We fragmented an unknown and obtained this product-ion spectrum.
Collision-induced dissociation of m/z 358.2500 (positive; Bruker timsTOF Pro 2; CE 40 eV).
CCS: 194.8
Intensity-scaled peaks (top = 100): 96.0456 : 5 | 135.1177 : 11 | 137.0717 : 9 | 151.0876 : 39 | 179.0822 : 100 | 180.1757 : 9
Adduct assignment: [M+H]+
What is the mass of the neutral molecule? 357.2416
Precursor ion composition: C21H32N3O2+
For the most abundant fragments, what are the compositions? 180.1757 C12H22N+; 179.0822 C9H11N2O2+; 151.0876 C8H11N2O+; 137.0717 C7H9N2O+; 135.1177 C10H15+
What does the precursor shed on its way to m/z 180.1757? C9H10N2O2
Elemental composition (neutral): C21H31N3O2
DBE: 8
Connectivity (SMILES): C1C2CC3CC1C(N(CC)C(=O)CCc1c(C)nc(C)[nH]c1=O)C(C3)C2
